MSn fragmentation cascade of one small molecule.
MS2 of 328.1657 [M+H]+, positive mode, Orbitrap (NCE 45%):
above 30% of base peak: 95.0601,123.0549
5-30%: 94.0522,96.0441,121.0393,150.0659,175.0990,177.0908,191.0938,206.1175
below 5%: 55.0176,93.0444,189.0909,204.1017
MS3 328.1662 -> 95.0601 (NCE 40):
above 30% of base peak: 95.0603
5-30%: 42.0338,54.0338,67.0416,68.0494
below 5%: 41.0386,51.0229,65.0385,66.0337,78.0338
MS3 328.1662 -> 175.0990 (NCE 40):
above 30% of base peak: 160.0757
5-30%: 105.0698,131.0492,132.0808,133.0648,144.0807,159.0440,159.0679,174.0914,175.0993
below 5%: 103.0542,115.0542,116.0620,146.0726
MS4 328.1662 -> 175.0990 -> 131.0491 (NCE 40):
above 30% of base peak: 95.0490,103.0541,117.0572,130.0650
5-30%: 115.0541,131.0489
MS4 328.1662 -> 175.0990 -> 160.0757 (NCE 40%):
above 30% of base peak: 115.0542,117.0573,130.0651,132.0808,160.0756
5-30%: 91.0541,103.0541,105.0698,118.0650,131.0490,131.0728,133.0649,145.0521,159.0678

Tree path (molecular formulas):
C18H22N3O3+ -(C13H15NO3)-> C5H7N2+
C18H22N3O3+ -(C7H9N2O2)-> C11H13NO+ -(C2H6N)-> C9H7O+
C18H22N3O3+ -(C7H9N2O2)-> C11H13NO+ -(CH3)-> C10H10NO+
FORMULA: C18H21N3O3
SMILES: COc1cc2c(cc1OC)CCN(C(=O)c1ccnnc1C)CC2
